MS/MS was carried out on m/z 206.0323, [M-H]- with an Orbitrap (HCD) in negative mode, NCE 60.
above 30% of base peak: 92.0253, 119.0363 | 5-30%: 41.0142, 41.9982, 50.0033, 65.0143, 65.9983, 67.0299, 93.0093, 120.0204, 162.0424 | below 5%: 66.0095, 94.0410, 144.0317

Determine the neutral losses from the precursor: CO2 (carbon dioxide) to 162.0424
What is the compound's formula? C7H5N5O3
Proposed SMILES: Nc1nc(=O)c2nc(C(=O)O)cnc2[nH]1
Assigned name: pterin-6-carboxylic acid
